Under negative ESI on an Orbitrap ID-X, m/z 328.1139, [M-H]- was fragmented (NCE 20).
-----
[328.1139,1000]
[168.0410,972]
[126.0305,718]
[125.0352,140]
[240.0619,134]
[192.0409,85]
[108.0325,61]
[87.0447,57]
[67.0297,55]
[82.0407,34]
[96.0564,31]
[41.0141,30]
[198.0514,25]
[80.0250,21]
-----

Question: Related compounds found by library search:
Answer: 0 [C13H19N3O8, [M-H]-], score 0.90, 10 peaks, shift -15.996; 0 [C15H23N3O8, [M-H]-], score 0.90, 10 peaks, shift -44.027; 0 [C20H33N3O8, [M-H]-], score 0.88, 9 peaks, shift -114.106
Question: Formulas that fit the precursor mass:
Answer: C12H22F3N3S2 (+1.4 ppm), C25H15N (+2.2 ppm), C13H19N3O7 (-3.4 ppm); 26 CHNOPSFCl formulas within 5 ppm
Question: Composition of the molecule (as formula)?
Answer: C13H19N3O7
Question: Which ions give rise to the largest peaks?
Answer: 240.0619 C9H10N3O5-, 192.0409 C8H6N3O3-, 168.0410 C6H6N3O3-, 126.0305 C4H4N3O2-, 125.0352 C5H5N2O2-, 108.0325 C5H4N2O-, 87.0447 C4H7O2-, 67.0297 C3H3N2-
Question: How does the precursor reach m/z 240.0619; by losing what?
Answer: C4H8O2
Question: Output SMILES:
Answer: CC(C)C(=O)OCC1OC(n2ccc(NO)nc2=O)C(O)C1O
